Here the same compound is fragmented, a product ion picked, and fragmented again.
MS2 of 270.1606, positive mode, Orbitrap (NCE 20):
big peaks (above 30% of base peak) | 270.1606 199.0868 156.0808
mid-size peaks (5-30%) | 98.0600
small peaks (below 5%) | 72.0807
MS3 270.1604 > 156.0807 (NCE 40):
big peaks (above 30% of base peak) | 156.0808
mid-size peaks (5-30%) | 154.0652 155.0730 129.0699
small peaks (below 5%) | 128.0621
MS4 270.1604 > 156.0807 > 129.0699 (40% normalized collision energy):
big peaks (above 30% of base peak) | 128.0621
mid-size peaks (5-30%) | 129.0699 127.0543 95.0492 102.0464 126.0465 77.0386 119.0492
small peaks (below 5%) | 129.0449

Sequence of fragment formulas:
C16H20N3O+ -(C5H10N2O)-> C11H10N+ -(CHN)-> C10H9+
1. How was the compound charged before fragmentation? [M+H]+
2. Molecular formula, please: C16H19N3O
3. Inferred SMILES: N(CCc1ccc2ncccc2c1)C(=O)N1CCCC1
